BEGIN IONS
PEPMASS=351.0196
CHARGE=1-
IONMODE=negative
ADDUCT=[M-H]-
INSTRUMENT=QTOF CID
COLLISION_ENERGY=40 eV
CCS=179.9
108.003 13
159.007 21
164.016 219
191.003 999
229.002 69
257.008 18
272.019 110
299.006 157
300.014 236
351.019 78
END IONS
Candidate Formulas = C14H10F2N4OS2 (+1.3 ppm), C9H14ClN6O3PS (-1.6 ppm), C12HF5N8 (+6.9 ppm), C9H15Cl2FN2O7 (+8.1 ppm), C18H12ClF3S (-9.0 ppm); 145 CHNOPSFCl formulas within 10 ppm
Formula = C14H10F2N4OS2
Fragments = 300.014 C13H8N4OS2-; 299.006 C13H7N4OS2-; 272.019 C12H8N4S2-; 191.003 C7H3N4OS-; 164.016 C8H6NOS-
Smiles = O=C(Nc1nnc(-c2cccs2)[nH]1)c1ccc(SC(F)F)cc1
